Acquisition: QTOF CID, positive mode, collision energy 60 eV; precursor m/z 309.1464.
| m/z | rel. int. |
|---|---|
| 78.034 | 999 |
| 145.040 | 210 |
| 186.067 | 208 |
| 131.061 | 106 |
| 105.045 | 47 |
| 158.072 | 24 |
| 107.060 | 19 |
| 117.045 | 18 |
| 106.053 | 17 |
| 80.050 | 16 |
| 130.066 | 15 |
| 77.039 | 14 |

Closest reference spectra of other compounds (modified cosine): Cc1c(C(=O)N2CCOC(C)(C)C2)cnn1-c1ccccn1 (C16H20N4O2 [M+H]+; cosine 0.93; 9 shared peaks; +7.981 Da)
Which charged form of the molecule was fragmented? [M+H]+
Possible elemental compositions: C14H25ClO5 (+0.2 ppm), C16H16N6O (+1.8 ppm), C13H20N6OS (-9.1 ppm); 36 CHNOPSFCl formulas within 10 ppm
What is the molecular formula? C16H16N6O
Annotate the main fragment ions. 186.067 C10H8N3O+, 145.040 C8H5N2O+, 78.034 C5H4N+
Annotated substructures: amide, pyridine, imidazole, pyrazole
Structure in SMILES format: Cc1c(C(=O)NC2(c3ncc[nH]3)CC2)cnn1-c1ccccn1
